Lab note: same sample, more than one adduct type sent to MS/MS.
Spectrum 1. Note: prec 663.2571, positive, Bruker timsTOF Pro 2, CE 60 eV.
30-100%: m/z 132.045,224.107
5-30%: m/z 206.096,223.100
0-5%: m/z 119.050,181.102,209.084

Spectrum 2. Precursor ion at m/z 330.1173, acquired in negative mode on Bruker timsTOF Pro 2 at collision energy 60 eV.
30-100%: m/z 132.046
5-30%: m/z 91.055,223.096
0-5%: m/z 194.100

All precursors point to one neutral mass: 331.1249 from 663.2571 as [2M+H]+; 331.1246 from 330.1173 as [M-H]-.
Which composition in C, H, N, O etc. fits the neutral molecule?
C18H21NO3S
Which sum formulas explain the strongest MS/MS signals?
from the [2M+H]+ precursor, 224.107 C15H14NO+, 206.096 C15H12N+, 132.045 C8H6NO+, 119.050 C8H7O+
Elucidated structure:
COCCS(=O)Cc1cccc(NC(=O)c2cccc(C)c2)c1
